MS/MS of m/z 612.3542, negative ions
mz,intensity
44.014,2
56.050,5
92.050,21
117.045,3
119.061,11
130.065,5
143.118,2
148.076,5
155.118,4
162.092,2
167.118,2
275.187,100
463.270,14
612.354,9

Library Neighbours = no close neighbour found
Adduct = [M-H]-
Formula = C36H47N5O4
Precursor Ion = C36H46N5O4-
Smiles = CC(C)(C)NC(=O)C1CN(Cc2cccnc2)CCN1CC(O)CC(Cc1ccccc1)C(=O)NC1c2ccccc2CC1O
Name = indinavir
Instrument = Orbitrap ID-X, MSn scans merged into one pseudo-MS2
Collision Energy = NCE 20/30/40/60 merged
